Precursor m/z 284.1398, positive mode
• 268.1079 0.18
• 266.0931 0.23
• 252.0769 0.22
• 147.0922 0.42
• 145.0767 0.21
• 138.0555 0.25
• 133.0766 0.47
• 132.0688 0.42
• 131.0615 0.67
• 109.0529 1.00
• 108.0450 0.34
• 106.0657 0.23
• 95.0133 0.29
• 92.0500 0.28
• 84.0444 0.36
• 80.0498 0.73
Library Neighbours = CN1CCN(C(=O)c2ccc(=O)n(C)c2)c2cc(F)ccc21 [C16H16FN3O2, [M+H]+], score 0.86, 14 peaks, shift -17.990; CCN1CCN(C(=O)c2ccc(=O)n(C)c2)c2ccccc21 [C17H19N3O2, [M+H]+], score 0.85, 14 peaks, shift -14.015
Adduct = [M+H]+
Formula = C16H17N3O2
Fragments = 147.0922 C9H11N2+, 133.0766 C8H9N2+, 132.0688 C8H8N2+, 131.0615 C8H7N2+, 109.0529 C6H7NO+, 108.0450 C6H6NO+, 84.0444 C4H6NO+, 80.0498 C5H6N+
Groups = amide, aniline nitrogen, benzene ring, pyridine
Smiles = CN1CCN(C(=O)c2ccc(=O)n(C)c2)c2ccccc21
Instrument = Bruker timsTOF Pro 2
Collision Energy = 60 eV
Ccs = 166.2
